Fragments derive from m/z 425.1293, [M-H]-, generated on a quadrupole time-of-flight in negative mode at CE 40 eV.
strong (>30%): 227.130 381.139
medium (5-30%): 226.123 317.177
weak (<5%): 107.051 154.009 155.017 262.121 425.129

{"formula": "C21H22N4O4S", "smiles": "Cc1ccc(C(=O)O)cc1S(=O)(=O)Nc1cccc(-c2nnc3n2CCCCC3)c1"}
